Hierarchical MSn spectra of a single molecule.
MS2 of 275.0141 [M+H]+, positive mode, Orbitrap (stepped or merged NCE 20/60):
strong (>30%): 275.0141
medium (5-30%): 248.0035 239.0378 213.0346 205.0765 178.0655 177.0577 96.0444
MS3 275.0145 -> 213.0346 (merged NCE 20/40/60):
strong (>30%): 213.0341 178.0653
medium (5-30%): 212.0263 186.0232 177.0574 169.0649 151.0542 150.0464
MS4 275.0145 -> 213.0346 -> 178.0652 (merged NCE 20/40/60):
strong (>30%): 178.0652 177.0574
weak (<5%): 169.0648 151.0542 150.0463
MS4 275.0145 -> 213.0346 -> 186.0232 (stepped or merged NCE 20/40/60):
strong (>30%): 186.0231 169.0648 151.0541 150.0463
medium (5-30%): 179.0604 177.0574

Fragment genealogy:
C14H9Cl2N2+ -(CHClN)-> C13H8ClN+ -(Cl)-> C13H8N+
C14H9Cl2N2+ -(CHClN)-> C13H8ClN+ -(CHN)-> C12H7Cl+
What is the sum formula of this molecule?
C14H8Cl2N2
So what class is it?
Benzenoids > Benzene and substituted derivatives > Halobenzenes
Structure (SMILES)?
Clc1cc(Cl)cc(C=C(C#N)c2cccnc2)c1
